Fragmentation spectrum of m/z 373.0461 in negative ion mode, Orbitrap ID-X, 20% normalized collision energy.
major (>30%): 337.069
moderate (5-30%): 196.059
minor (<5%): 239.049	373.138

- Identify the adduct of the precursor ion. [M+Cl]-
- Formula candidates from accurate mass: C12H19FN2O4S2 (-1.0 ppm), C15H18N2O3S2 (+2.4 ppm), C11H14F3N4O3P (+3.4 ppm), C13H15FN6S2 (-4.9 ppm), C14H14N2O8 (+5.0 ppm); 57 CHNOPSFCl formulas within 5 ppm
- Assigned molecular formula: C15H18N2O3S2
- Neutral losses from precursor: ClH (hydrogen chloride) to 337.069
- RDB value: 8
- What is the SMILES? O=C(Cc1cccs1)Nc1ccc(S(=O)(=O)NC(C)C)cc1
